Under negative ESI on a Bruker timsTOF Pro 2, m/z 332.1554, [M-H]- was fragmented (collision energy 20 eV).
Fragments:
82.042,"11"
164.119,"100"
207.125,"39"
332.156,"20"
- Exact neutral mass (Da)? 333.1623
- Suggest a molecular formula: C16H23N5OS
- Main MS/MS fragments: 207.125 C10H15N4O-; 164.119 C9H14N3-; 82.042 C3H4N3-
- Index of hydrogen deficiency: 8
- Inferred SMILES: Cc1cnc(CCNC(=O)Nc2ccnn2C2CCCCC2)s1
